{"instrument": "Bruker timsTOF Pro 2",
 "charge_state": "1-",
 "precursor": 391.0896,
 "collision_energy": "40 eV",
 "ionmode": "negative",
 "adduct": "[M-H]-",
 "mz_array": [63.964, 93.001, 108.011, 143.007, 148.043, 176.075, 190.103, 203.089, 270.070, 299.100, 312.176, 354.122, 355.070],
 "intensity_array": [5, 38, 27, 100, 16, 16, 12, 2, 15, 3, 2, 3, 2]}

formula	C16H22ClFN2O4S
smiles	CCS(=O)(=O)N1CCC(N(CC(=O)O)Cc2ccc(F)cc2Cl)CC1
